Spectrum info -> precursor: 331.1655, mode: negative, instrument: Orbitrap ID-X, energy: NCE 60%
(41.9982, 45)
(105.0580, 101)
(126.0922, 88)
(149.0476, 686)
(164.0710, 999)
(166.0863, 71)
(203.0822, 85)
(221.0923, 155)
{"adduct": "[M-H]-", "neutral_mass": "332.1736", "formula": "C18H24N2O4", "fragments": "221.0923 C11H13N2O3-; 203.0822 C11H11N2O2-; 166.0863 C9H12NO2-; 164.0710 C9H10NO2-; 149.0476 C8H7NO2-; 126.0922 C7H12NO-; 105.0580 C7H7N-; 41.9982 CNO-", "smiles": "COC(=O)c1ccc(NC(=O)CNC(=O)C2CCCCC2)c(C)c1"}
